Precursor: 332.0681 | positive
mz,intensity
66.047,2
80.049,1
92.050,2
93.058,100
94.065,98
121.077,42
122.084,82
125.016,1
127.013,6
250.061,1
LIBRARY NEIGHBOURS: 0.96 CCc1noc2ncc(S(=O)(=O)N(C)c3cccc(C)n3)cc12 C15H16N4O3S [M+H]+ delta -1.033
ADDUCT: [M+H]+
CANDIDATE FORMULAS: C13H12F3N3O2S (+1.8 ppm), C11H17F3NO3PS (-3.2 ppm), C12H17ClF3NO2S (-3.7 ppm), C9H11FN7O4P (+4.2 ppm); 84 CHNOPSFCl formulas within 10 ppm
FORMULA: C13H12F3N3O2S
FRAGMENTS: 122.084 C7H10N2+, 121.077 C7H9N2+, 94.065 C6H8N+, 93.058 C6H7N+
RDBE: 8
SMILES: Cc1cccc(N(C)S(=O)(=O)c2ccc(C(F)(F)F)nc2)n1
INSTRUMENT: Bruker timsTOF Pro 2
COLLISION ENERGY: 40 eV
CCS: 167.6
